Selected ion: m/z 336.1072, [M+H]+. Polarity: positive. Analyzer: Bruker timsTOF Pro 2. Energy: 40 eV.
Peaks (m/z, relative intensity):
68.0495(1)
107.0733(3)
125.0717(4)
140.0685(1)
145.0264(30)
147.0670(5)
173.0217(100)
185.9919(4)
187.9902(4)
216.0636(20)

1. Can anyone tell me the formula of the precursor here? C15H13F3N5O+
2. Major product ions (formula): 216.0636 C10H9F3NO+, 173.0217 C8H4F3O+, 145.0264 C7H4F3+
3. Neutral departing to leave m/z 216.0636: C5H4N4
4. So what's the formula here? C15H12F3N5O
5. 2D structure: c1(NCCNC(=O)c2ccc(C(F)(F)F)cc2)nccnc1C#N
6. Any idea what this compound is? N-{2-[(3-cyanopyrazin-2-yl)amino]ethyl}-4-(trifluoromethyl)benzamide
